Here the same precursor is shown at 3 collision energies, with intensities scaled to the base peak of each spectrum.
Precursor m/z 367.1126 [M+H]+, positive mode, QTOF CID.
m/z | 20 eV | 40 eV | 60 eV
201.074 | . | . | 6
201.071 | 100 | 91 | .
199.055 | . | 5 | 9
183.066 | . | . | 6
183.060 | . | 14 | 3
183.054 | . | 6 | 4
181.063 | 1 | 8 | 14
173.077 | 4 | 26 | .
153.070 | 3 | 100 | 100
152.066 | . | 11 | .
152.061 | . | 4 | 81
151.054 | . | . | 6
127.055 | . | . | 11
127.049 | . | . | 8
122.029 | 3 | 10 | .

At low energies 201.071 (C13H10FO+) dominates the spectrum; 153.070 (C12H9+) does so at high energies.
Question: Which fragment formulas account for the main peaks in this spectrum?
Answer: 201.071 C13H10FO+, 183.060 C13H8F+, 173.077 C12H10F+, 153.070 C12H9+, 152.061 C4H12N2O2S+
Question: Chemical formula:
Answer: C17H19FN2O4S
Question: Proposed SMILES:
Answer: C(=O)(CN(C)S(C)(=O)=O)NCc1ccc(Oc2ccc(F)cc2)cc1
